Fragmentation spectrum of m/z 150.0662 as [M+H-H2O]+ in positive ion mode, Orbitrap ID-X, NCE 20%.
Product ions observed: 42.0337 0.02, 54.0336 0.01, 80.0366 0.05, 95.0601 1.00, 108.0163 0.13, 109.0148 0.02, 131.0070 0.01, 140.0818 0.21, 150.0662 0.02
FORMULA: C7H9N3O2
RDBE: 5
SMILES: CN(C)c1cnc(C(=O)O)cn1
